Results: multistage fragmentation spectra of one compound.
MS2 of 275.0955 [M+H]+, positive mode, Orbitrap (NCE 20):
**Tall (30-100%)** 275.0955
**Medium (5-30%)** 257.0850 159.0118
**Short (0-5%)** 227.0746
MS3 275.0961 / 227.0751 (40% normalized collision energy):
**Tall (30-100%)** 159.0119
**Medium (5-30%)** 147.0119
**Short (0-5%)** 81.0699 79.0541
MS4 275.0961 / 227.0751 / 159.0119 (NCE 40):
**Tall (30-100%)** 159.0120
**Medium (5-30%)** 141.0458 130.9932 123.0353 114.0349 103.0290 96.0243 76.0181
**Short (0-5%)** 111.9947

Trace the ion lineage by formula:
C12H17ClFN2O2+, minus CH4O2 gives C11H13ClFN2+, minus C5H8 gives C6H5ClFN2+
Question: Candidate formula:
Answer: C12H16ClFN2O2
Question: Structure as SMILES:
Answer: OC1(CCNc2c(F)cncc2Cl)CCOCC1
